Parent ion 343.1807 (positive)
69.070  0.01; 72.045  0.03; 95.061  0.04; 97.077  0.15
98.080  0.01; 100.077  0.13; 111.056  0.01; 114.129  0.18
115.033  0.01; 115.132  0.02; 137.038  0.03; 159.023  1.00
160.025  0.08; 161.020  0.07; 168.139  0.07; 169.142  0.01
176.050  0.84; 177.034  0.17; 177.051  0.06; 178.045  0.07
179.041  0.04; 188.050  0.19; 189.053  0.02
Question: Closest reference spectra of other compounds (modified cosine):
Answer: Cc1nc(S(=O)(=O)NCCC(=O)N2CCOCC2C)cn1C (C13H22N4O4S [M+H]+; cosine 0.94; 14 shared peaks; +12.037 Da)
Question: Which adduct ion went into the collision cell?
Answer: [M+H]+
Question: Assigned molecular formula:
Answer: C15H26N4O3S
Question: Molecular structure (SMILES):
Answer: CCN(C(=O)CCNS(=O)(=O)c1cn(C)c(C)n1)C1CCCC1
Question: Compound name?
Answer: N-cyclopentyl-3-(1,2-dimethyl-1H-imidazole-4-sulfonamido)-N-ethylpropanamide
Question: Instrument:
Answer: Bruker timsTOF Pro 2
Question: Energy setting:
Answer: 40 eV
Question: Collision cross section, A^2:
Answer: 181.5
